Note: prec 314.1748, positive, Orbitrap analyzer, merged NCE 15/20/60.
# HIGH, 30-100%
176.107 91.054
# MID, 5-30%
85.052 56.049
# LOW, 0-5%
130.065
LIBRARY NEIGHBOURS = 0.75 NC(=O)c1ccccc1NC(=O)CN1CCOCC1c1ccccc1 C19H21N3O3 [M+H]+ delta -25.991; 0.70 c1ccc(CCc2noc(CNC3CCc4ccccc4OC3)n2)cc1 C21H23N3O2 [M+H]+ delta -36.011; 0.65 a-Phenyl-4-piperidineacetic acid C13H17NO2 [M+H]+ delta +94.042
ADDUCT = [M+H]+
NEUTRAL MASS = 313.1678
FORMULA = C19H23NO3
RDBE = 9
GROUPS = secondary amine; benzene ring; morpholine
SMILES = CCOc1ccccc1OC(c1ccccc1)C1CNCCO1
NAME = Reboxetine
